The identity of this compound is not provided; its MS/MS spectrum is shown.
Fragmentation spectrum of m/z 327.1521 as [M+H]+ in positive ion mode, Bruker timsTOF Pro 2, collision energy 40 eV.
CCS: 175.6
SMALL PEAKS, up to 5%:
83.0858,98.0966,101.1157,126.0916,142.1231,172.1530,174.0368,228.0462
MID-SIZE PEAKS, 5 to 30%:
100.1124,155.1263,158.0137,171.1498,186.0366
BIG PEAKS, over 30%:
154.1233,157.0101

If [M+H]+ is correct, the neutral compound is 327.1521 - 1.0073 = 326.1448 Da.
Formula: C16H20F2N2O3, +1.9 ppm, RDBE 7 (one of 42 candidates at 10 ppm).
Assigned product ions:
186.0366 C8H6F2NO2+, loss of C8H15NO
171.1498 C9H19N2O+, loss of C7H2F2O2
157.0101 C7H3F2O2+, loss of C9H18N2O
154.1233 C9H16NO+, loss of C7H5F2NO2
126.0916 C7H12NO+, loss of C9H9F2NO2
100.1124 C6H14N+, loss of C10H7F2NO3
Annotation: O=C(NCCC(=O)N1CCCCCC1)c1c(O)cc(F)cc1F, C16H20F2N2O3
